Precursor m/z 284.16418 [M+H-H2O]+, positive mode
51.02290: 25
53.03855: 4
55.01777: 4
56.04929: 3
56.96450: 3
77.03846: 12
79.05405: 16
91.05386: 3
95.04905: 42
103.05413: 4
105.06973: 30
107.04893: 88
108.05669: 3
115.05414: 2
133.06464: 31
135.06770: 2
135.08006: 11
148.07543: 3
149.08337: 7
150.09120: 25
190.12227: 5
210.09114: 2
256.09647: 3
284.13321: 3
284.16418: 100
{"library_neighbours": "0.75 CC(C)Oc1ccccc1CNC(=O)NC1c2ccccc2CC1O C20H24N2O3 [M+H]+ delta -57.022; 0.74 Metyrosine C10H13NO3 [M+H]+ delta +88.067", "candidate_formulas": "C8H21F2N7O3 (+0.2 ppm), C16H25F2NS (-0.4 ppm), C18H23NO3 (-1.1 ppm), C12H24N5O2P (+2.3 ppm), C11H23N7OS (-3.4 ppm); 12 CHNOPSFCl formulas within 5 ppm", "formula": "C18H23NO3", "precursor_ion": "C18H22NO2+", "diagnostic_ions": "77.03846 = phenyl", "groups": "phenol; alcohol; secondary amine; benzene ring", "smiles": "CC(COc1ccccc1)NC(C)C(O)c1ccc(O)cc1", "name": "isoxsuprine", "instrument": "Orbitrap ID-X, MSn scans merged into one pseudo-MS2", "collision_energy": "merged NCE 20/40/45/60"}
